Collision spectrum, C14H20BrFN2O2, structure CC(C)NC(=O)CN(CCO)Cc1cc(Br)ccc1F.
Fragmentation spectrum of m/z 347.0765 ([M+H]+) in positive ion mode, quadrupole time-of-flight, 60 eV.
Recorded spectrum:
MZ        Intensity ion
=============================
107.0295  199       C7H4F+
108.0375  623       C7H5F+
186.9559  1000      C7H5BrF+
